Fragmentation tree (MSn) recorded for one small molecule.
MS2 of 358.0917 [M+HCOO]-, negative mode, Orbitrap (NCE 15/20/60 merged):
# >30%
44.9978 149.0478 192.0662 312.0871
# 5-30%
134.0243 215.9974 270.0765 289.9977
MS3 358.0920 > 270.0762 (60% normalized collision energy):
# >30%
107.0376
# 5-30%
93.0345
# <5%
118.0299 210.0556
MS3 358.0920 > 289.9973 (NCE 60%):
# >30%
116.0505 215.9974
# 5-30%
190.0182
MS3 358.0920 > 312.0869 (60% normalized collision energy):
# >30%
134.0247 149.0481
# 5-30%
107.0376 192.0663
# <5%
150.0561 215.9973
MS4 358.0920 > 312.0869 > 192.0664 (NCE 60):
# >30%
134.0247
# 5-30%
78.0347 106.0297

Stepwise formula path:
C18H16NO7- -(C3H4O3)-> C15H12NO4-
C18H16NO7- -(CH2O2)-> C17H14NO5- -(C7H4O2)-> C10H10NO3-
formula	C17H15NO5
smiles	CC(=O)Nc1ccc(OC2(C)OC(=O)c3ccccc3O2)cc1
name	Parcetasal
